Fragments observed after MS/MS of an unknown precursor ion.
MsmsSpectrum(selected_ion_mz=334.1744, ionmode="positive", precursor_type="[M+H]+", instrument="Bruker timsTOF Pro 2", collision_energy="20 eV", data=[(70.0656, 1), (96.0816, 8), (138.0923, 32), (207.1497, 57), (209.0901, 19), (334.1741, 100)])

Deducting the [M+H]+ adduct from the precursor gives 334.1744 - 1.0073 = 333.1671 Da.
Formula: C15H22F3N3O2, +2.1 ppm, RDBE 5 (one of 34 candidates at 10 ppm).
Interpretation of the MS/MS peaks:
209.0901 C8H12F3N2O+, loss of C7H11NO
207.1497 C12H19N2O+, loss of C3H4F3NO
96.0816 C6H10N+, loss of C9H13F3N2O2
Fragment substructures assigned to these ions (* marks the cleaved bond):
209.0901 *CN1CCCC1C(=O)NCC(F)(F)F
207.1497 *C1CCCN1Cc1ncc(C(C)(C)C)o1
The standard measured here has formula C15H22F3N3O2 and structure CC(C)(C)c1cnc(CN2CCCC2C(=O)NCC(F)(F)F)o1.
Heads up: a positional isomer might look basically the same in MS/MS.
